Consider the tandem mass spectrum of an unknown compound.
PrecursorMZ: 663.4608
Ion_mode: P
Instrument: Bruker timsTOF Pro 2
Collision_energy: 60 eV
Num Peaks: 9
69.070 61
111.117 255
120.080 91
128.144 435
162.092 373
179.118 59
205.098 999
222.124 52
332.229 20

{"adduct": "[2M+H]+", "neutral_mass": "331.2260", "precursor_ion": "C38H59N6O4+", "fragments": "222.124 C11H16N3O2+, 205.098 C11H13N2O2+, 179.118 C10H15N2O+, 162.092 C10H12NO+, 128.144 C8H18N+, 120.080 C8H10N+, 111.117 C8H15+, 69.070 C5H9+", "formula": "C19H29N3O2", "rdbe": "7", "groups": "amide, urea, benzene ring", "smiles": "c1cc(CCNC(=O)NC2CC(C)CC(C)C2)ccc1NC(C)=O"}
